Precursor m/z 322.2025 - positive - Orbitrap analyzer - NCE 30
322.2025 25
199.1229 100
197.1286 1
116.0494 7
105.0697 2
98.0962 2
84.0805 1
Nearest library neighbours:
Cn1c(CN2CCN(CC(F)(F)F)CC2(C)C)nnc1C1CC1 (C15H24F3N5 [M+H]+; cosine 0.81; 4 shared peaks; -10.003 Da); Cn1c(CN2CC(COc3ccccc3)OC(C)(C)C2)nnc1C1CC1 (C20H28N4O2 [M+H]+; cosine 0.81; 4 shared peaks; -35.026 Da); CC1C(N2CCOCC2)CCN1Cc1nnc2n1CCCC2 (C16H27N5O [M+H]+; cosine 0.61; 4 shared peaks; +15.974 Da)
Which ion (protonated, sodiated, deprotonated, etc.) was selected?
[M+H]+
Mass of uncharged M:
321.1953
Possible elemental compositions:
C11H24F5N5 (+0.1 ppm), C19H23N5 (-0.4 ppm), C18H27NO4 (+3.8 ppm), C16H29F2NOS (+4.5 ppm); 8 CHNOPSFCl formulas within 5 ppm
Empirical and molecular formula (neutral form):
C19H23N5
Precursor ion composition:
C19H24N5+
Peak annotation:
116.0494 C8H6N+
Total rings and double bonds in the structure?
11
Present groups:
aniline nitrogen; benzene ring; pyridine; piperazine; imidazole
Please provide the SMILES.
Cc1cccc(N2CCN(c3nc4cccnc4n3C)CC2)c1C
